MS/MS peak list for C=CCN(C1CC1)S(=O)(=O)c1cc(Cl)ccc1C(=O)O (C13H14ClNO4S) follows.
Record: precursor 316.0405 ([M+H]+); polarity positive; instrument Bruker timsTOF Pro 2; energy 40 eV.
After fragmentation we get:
82.066; 1000
154.990; 912
68.050; 898
96.082; 866
99.001; 261
79.055; 199
126.995; 197
80.050; 161
218.952; 138
81.057; 131
94.066; 128
81.070; 123
135.996; 107
163.990; 102
77.039; 102
98.097; 96
Ion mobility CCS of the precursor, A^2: 159.8
